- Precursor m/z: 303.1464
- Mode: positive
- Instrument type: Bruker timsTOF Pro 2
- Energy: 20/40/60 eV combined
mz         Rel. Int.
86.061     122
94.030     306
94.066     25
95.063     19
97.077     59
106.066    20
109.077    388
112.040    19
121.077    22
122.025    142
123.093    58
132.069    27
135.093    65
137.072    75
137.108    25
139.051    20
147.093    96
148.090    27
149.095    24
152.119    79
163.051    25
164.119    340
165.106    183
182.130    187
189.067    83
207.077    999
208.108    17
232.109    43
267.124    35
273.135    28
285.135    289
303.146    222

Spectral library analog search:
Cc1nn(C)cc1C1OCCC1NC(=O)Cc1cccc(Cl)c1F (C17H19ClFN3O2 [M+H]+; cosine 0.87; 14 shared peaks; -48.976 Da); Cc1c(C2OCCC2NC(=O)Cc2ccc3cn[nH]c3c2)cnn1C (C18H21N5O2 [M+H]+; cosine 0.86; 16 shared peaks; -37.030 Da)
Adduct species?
[M+H]+
Neutral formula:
C15H18N4O3
Report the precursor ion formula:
C15H19N4O3+
Which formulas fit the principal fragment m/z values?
285.135 C15H17N4O2+; 207.077 C10H11N2O3+; 164.119 C9H14N3+; 109.077 C6H9N2+; 94.030 C5H4NO+
Identify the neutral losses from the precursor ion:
H2O (water) to 285.135
Deduced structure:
Cc1nn(C)cc1C1OCCC1NC(=O)c1ncccc1O
